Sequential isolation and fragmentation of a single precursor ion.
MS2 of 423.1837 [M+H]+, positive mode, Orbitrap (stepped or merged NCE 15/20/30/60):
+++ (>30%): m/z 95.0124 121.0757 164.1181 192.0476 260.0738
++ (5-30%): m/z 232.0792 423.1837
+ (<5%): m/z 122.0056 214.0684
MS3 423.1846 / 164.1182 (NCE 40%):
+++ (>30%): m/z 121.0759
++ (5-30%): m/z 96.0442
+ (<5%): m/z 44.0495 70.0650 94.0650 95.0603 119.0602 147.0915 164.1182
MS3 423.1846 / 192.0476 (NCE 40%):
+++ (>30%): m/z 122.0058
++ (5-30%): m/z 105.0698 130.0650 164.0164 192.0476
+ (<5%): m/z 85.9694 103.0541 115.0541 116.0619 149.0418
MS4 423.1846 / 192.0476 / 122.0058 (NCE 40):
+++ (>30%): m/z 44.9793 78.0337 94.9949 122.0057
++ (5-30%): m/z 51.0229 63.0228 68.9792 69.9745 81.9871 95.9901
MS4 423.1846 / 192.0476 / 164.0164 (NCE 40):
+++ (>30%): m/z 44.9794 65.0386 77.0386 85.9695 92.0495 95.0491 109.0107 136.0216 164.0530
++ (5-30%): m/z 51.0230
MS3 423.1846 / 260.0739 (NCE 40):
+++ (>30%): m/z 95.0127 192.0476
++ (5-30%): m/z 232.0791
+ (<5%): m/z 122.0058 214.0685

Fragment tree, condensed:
C23H27N4O2S+, minus C14H13NO2S gives C9H14N3+
C23H27N4O2S+, minus C13H17N3O gives C10H10NOS+, minus C2H4 gives C8H6NOS+
C23H27N4O2S+, minus C9H13N3 gives C14H14NO2S+
What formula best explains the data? C23H26N4O2S. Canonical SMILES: O=C(Nc1sc2c(c1CN1CCN(c3ccccn3)CC1)CCCC2)c1ccco1.
